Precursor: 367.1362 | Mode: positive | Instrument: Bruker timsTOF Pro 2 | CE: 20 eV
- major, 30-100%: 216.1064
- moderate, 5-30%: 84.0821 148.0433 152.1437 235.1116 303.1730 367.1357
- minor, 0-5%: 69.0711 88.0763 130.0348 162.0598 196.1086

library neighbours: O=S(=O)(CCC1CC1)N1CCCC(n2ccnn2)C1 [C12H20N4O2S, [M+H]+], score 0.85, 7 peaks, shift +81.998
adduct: [M+H]+
neutral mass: 366.1283
formula: C14H26N2O5S2
fragments: 235.1116 C9H19N2O3S+; 216.1064 C10H18NO2S+; 162.0598 C6H12NO2S+; 148.0433 C5H10NO2S+; 84.0821 C5H10N+
diagnostic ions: 84.0821 = tetrahydropyridinium (piperidine type)
rdbe: 3
smiles: O=S(=O)(CCC1CC1)N1CCCC(S(=O)(=O)N2CCOCC2)C1
